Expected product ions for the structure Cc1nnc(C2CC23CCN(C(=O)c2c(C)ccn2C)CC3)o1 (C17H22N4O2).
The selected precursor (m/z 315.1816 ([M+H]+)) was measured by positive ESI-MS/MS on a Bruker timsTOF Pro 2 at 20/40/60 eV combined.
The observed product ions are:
Peak m/z	relative abundance
315.182	0.02
220.109	0.14
122.061	1.00
94.066	0.06
93.058	0.02
77.039	0.03
Collision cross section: 170.1
